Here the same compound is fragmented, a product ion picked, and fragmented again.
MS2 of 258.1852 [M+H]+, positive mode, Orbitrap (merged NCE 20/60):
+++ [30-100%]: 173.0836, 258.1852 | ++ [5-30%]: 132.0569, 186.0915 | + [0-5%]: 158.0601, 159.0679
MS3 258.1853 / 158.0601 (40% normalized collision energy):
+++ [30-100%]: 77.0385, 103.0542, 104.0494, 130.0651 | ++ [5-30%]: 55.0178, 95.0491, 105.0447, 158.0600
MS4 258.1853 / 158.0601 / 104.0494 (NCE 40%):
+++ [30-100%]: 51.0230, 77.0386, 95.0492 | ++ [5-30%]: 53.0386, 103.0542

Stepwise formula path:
C17H24NO+, minus C7H16 gives C10H8NO+, minus C3H2O gives C7H6N+
{"formula": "C17H23NO", "class": "Quinolines and derivatives", "name": "Schinifoline", "smiles": "C(CCC)CCCc1cc(=O)c2ccccc2n1C", "main_family": "Rutaceae"}
